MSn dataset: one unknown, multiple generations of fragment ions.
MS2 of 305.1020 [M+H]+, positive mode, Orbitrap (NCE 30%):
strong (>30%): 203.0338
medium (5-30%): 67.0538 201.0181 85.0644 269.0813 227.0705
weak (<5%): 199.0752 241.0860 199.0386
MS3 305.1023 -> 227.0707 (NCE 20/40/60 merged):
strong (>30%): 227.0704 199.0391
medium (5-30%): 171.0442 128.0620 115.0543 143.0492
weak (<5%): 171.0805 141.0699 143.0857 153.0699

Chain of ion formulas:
C16H17O6+ -(C2H6O3)-> C14H11O3+
Formula	C16H16O6
Np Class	Shikimates and Phenylpropanoids > Coumarins
Smiles	c1cc2cc3ccoc3c(OCC(O)C(C)(C)O)c2oc1=O
Name	Heraclenol
Main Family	Rutaceae
